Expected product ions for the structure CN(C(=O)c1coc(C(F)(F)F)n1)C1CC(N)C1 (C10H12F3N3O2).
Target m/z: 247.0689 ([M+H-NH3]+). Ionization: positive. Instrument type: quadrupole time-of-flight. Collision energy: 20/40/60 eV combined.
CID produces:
68.050:4 68.995:7 84.081:6 108.006:72 110.061:3 136.001:14 149.032:3 163.996:95 177.027:44 182.006:5 216.027:3 219.074:6 229.059:12 247.069:100
CCS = 146.8
